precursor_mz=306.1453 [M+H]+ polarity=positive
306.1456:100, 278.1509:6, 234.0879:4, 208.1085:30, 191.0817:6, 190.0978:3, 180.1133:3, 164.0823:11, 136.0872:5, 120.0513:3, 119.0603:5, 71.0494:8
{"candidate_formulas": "C15H19N3O4 (+1.5 ppm), C10H20ClN7O2 (+4.3 ppm), C14H24ClNO4 (-4.5 ppm), C13H24FN3S2 (-5.1 ppm), C15H20ClN5 (-8.8 ppm); 26 CHNOPSFCl formulas within 10 ppm", "formula": "C15H19N3O4", "rdbe": "8", "groups": "amide; alcohol; furan; pyrazole", "smiles": "Cc1occc1-c1cc(NC(=O)C2CCCO2)n(CCO)n1", "instrument": "Bruker timsTOF Pro 2", "collision_energy": "stepped 20/40/60 eV", "ccs": "173.7"}
